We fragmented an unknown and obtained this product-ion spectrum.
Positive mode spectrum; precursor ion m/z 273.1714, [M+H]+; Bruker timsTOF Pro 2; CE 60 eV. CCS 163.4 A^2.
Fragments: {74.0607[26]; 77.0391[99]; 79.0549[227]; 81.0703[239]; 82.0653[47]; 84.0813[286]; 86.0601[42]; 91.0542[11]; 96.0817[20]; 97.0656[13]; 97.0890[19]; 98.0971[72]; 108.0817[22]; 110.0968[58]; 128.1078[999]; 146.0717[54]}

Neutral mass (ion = [M+H]+): 273.1714 - 1.0073 = 272.1641 Da.
Formula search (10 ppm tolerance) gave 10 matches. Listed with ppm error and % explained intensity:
C15H20N4O +1.5 ppm, 100%
C12H21FN4O2 -2.7 ppm, 98%
C13H25N2O2P -4.6 ppm, 100%
C14H25ClN2O -5.2 ppm, 95%
Parsimony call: C15H20N4O (+1.5 ppm, RDBE 8) beats C13H25N2O2P, which covers the fragments equally but needs more heteroatom kinds.
Key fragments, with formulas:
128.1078 C7H14NO+, loss of C8H7N3
84.0813 C5H10N+, loss of C10H11N3O; tetrahydropyridinium (piperidine type)
81.0703 C6H9+, loss of C9H12N4O
79.0549 C6H7+, loss of C9H14N4O
77.0391 C6H5+, loss of C9H16N4O; phenyl
Fragment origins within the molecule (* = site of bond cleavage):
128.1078 *CN1CCCCC1CO
84.0813 *C1CCCCN1*
79.0549 *c1ccccc1
77.0391 *c1ccccc1
Assigned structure C1CCN(Cc2nncn2-c2ccccc2)C(CO)C1; molecular formula C15H20N4O.
